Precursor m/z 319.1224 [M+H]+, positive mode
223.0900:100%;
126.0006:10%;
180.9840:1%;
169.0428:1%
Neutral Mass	318.1150
Formula	C15H18N4O2S
Precursor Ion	C15H19N4O2S+
Groups	amide; piperidine; thiazole; pyrimidine
Smiles	Cc1ncsc1C(=O)N1CCCC(COc2ncccn2)C1
Instrument	Orbitrap ID-X
Collision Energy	NCE 20%
